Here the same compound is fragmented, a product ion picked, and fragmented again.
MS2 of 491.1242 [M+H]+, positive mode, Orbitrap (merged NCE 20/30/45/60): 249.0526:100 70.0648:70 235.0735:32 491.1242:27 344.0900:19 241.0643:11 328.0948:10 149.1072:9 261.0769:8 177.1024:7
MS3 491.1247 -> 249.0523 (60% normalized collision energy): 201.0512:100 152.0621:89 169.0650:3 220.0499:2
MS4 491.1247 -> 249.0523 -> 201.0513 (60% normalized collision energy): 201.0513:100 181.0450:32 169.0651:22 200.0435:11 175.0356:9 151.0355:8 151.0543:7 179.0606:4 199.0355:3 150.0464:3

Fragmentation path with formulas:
C24H22F3N2O4S+ -(C10H14N2O3S)-> C14H8F3O+ -(CHFO)-> C13H7F2+
1. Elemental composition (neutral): C24H21F3N2O4S
2. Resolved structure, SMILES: O=C(Cn1cc(S(=O)(=O)N2CCCC2)ccc1=O)c1ccc(-c2cccc(C(F)(F)F)c2)cc1
3. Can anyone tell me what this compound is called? TBOPP
